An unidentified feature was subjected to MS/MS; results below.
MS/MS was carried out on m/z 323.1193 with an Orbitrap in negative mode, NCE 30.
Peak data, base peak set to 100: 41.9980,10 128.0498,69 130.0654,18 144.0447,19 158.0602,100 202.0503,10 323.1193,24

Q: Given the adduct [M-H]-, what is the neutral mass? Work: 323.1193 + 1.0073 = 324.1266 Da.
Formula: C19H17FN2O2, -2.6 ppm, RDBE 12 (one of 27 candidates at 5 ppm).
Key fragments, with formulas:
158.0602 C10H8NO-, loss of C9H8FNO
144.0447 C9H6NO-, loss of C10H10FNO
130.0654 C9H8N-, loss of C10H8FNO2
128.0498 C9H6N-, loss of C10H10FNO2
41.9980 CNO-, loss of C18H16FNO; cyanate
Assign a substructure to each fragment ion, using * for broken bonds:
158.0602 *c1ccnc2ccc(OC)cc12
144.0447 *Oc1ccc2nccc(*)c2c1
130.0654 *c1ccc2nccc(*)c2c1
128.0498 *c1ccc2nccc(*)c2c1
Our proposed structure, COc1ccc2nccc(C(=O)NCCc3ccc(F)cc3)c2c1, matches the formula C19H17FN2O2.
